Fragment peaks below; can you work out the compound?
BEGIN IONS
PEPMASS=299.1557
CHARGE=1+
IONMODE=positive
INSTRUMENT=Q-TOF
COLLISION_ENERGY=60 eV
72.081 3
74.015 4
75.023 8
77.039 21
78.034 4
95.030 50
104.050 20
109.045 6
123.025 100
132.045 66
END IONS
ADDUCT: [M+H]+
FORMULA: C18H19FN2O
RDBE: 10
GROUPS: amide; tertiary amine; benzene ring; pyrrolidine; aryl fluoride
SMILES: c1ccc(F)c(C(=O)Nc2ccccc2CN2CCCC2)c1
